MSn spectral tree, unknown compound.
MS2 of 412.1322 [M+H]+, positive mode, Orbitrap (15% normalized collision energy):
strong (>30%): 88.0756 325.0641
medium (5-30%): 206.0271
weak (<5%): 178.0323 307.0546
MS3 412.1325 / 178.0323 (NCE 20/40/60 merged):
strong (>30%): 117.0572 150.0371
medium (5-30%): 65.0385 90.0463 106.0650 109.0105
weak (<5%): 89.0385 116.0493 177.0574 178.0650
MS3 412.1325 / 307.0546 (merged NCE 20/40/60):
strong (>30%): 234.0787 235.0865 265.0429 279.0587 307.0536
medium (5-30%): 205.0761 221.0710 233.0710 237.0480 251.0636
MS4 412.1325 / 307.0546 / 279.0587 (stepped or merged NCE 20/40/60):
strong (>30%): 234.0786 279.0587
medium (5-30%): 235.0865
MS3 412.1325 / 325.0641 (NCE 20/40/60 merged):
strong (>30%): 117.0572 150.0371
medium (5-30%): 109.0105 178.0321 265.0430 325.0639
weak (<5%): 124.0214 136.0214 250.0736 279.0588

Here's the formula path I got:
C21H22N3O4S+, minus C12H14N2O3 gives C9H8NOS+
C21H22N3O4S+, minus C4H11NO2 gives C17H11N2O2S+, minus CO gives C16H11N2OS+
C21H22N3O4S+, minus C4H9NO gives C17H13N2O3S+
Molecular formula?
C21H21N3O4S
Which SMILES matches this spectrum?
C1CN(C(=O)c2ccccc2NC(=O)CN2C(=O)CSc3ccccc32)CCO1
